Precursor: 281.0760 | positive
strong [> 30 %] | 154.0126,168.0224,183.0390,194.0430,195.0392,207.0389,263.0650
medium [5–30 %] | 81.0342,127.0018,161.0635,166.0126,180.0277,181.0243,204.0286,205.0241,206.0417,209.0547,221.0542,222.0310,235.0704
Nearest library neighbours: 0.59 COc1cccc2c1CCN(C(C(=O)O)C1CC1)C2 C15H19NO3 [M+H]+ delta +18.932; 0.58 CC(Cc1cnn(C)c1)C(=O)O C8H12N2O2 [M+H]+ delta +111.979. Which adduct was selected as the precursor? [M+H]+. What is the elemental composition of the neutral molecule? C13H13FN2O2S. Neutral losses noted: H2O (water) to 263.0650, CH2O2 (formic acid (or H2O + CO)) to 235.0704. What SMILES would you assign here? CN(c1nc2cccc(F)c2s1)C1CC(C(=O)O)C1. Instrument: Bruker timsTOF Pro 2. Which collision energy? 40 eV. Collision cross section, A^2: 156.7.
